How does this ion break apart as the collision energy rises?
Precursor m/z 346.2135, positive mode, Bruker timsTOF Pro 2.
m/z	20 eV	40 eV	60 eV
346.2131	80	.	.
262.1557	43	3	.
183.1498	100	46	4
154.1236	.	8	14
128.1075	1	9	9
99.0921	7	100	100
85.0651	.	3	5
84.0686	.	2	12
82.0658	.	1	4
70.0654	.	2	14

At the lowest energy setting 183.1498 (C10H19N2O+) is the base peak; at the highest, 99.0921 (C5H11N2+) is.
{"adduct": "[M+H]+", "formula": "C19H27N3O3", "smiles": "C1CN(C(=O)CN2CCN(C(=O)CCCC)CC2)c2ccccc2O1"}
